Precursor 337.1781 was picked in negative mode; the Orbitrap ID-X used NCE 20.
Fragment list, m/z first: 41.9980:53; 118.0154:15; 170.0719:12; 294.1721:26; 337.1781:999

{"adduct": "[M-H]-", "formula": "C18H22N6O", "smiles": "N1(c2nc3nonc3nc2Nc2cccc(C)c2C)CCC(C)CC1"}
